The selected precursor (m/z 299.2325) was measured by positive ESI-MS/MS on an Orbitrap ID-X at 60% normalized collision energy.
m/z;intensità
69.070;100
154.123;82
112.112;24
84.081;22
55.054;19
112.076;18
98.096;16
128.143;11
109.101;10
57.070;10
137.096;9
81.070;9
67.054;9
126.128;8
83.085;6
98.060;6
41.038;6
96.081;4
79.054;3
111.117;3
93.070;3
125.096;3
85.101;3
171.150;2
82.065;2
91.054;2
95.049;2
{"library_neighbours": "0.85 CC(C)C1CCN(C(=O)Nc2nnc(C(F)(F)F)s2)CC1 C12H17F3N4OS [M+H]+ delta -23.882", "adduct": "[M+H]+", "candidate_formulas": "C16H30N2O3 (-1.4 ppm), C9H27FN8O2 (+3.8 ppm)", "formula": "C16H30N2O3", "precursor_ion": "C16H31N2O3+", "groups": "alcohol, urea", "smiles": "CC1(C)CCCN(C(=O)NCCC2(O)CCOCC2)CC1"}
